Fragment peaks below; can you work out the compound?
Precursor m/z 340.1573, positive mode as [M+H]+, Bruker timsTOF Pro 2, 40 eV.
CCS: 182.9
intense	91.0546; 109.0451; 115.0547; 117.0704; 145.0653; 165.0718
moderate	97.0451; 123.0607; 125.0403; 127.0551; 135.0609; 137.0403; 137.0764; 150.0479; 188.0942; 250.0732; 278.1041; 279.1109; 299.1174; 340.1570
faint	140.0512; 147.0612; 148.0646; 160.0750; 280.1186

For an [M+H]+ ion, the uncharged species has mass 340.1573 - 1.0073 = 339.1500 Da.
43 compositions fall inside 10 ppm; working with C18H18FN5O (+1.4 ppm; RDBE 12).
Product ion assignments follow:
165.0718 C10H10FO+, loss of C8H9N5
145.0653 C10H9O+, loss of C8H10FN5
137.0764 C9H10F+, loss of C9H9N5O
127.0551 C7H8FO+, loss of C11H11N5
125.0403 C7H6FO+, loss of C11H13N5
117.0704 C9H9+, loss of C9H10FN5O
115.0547 C9H7+, loss of C9H12FN5O
109.0451 C7H6F+, loss of C11H13N5O; fluorobenzyl
91.0546 C7H7+, loss of C11H12FN5O; benzyl/tropylium
Each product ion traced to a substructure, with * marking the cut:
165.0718 *Cc1cccc(OC2CC2)c1F
145.0653 *Cc1cccc(OC2CC2)c1*
127.0551 *Cc1cccc(O*)c1F
125.0403 *Cc1cccc(O*)c1F
The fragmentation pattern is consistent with Fc1c(CNc2ncnc3c2ncn3C2CC2)cccc1OC1CC1, formula C18H18FN5O.
